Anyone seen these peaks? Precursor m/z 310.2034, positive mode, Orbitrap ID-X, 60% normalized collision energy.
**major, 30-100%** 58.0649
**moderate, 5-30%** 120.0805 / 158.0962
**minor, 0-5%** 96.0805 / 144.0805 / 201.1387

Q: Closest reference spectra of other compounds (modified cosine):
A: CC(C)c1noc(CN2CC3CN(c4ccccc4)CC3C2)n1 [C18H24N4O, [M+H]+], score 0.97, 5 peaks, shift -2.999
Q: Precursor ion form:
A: [M+H]+
Q: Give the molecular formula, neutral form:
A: C18H23N5
Q: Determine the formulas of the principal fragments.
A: 158.0962 C11H12N+, 120.0805 C8H10N+, 96.0805 C6H10N+, 58.0649 C3H8N+
Q: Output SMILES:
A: n1nc2n(c1CN1CC3CN(c4ccccc4)CC3C1)CCC2
